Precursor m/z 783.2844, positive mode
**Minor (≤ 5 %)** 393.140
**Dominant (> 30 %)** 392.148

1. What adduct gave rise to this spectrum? [2M+H]+
2. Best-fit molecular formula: C21H20F3NO3
3. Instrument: Bruker timsTOF Pro 2
4. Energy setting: 20 eV
5. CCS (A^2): 272.0
